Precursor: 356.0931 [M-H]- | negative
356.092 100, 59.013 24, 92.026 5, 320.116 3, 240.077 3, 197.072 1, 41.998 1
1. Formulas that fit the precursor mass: C16H21Cl2N3O2 (-2.0 ppm), C8H20F4N5O2PS (-2.2 ppm), C9H17ClF5N5O2 (+3.6 ppm), C8H17F5N5O3P (+4.1 ppm); 51 CHNOPSFCl formulas within 5 ppm
2. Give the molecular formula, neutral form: C16H21Cl2N3O2
3. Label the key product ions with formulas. 320.116 C16H19ClN3O2-, 92.026 C3H7ClN-, 59.013 C2H3O2-
4. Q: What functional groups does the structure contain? carboxylic acid; aniline nitrogen; benzene ring; imidazole
5. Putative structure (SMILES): C(CCc1nc2cc(N(CCCl)CCCl)ccc2n1C)C(=O)O
6. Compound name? Bendamustine
7. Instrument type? Orbitrap ID-X, MSn scans merged into one pseudo-MS2
8. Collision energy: NCE 20/40/45/60 merged
